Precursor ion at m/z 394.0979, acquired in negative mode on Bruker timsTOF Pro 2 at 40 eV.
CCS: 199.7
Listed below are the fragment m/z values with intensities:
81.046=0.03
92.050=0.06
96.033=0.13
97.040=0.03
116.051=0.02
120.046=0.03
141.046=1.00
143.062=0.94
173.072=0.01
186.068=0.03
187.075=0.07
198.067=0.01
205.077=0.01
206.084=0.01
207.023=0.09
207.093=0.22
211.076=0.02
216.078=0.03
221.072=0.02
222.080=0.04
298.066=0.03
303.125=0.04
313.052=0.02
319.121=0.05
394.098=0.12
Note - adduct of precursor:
[M-H]-
Molecular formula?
C19H17N5O3S
Candidate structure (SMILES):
Cc1cc(Oc2ccc(NS(=O)(=O)c3cnn(-c4ccccc4)c3)cc2)n[nH]1
